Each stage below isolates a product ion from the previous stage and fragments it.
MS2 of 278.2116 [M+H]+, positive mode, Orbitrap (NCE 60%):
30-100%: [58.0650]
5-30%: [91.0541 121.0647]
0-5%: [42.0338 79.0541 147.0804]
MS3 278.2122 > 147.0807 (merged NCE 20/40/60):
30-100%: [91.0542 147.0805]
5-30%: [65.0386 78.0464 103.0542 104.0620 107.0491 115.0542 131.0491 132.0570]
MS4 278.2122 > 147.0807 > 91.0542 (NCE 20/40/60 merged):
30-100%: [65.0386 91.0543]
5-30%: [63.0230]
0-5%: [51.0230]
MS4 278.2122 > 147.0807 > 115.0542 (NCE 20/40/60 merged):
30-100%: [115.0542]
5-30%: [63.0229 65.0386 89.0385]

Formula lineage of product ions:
C17H28NO2+ -(C7H17NO)-> C10H11O+ -(C3H4O)-> C7H7+
C17H28NO2+ -(C7H17NO)-> C10H11O+ -(CH4O)-> C9H7+
Question: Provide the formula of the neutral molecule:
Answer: C17H27NO2
Question: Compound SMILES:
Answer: COc1ccc(C(CN(C)C)C2(O)CCCCC2)cc1
Question: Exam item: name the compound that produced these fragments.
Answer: venlafaxine
